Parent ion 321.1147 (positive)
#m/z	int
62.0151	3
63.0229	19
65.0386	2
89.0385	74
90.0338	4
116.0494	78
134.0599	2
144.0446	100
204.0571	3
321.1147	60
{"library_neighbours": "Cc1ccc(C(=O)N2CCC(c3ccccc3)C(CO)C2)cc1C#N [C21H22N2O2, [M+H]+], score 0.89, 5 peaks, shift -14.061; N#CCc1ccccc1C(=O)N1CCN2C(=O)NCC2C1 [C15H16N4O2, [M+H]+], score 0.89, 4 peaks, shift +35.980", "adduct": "[M+H]+", "candidate_formulas": "C18H13FN4O (+0.3 ppm), C11H21N4O3PS (+0.7 ppm), C8H19F2N4O5P (+4.1 ppm), C17H17FO5 (+4.4 ppm); 31 CHNOPSFCl formulas within 5 ppm", "formula": "C18H13FN4O", "precursor_ion": "C18H14FN4O+", "groups": "amide, nitrile, benzene ring, pyrazole, aryl fluoride", "smiles": "Cc1c(C#N)cccc1C(=O)Nc1cn[nH]c1-c1ccccc1F", "instrument": "Orbitrap ID-X, MSn scans merged into one pseudo-MS2", "collision_energy": "NCE 20/40/45/60 merged"}
